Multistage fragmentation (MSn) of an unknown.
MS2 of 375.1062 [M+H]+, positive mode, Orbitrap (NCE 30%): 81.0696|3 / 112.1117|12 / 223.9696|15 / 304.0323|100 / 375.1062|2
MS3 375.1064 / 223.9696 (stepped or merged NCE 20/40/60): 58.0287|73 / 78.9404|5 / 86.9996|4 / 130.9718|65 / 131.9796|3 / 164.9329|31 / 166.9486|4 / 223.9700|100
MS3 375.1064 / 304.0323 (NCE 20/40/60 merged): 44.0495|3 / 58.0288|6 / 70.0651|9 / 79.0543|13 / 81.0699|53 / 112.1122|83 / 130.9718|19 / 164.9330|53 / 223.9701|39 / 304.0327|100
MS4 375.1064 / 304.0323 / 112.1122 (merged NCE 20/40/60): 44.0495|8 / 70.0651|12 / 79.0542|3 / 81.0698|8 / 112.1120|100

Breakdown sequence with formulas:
C17H25Cl2N2OS+, minus C10H17N gives C7H8Cl2NOS+
C17H25Cl2N2OS+, minus C4H9N gives C13H16Cl2NOS+, minus C6H2Cl2OS gives C7H14N+
FORMULA: C17H24Cl2N2OS
SMILES: CN(C(=O)Cc1cc(Cl)sc1Cl)C1CCCCC1N1CCCC1
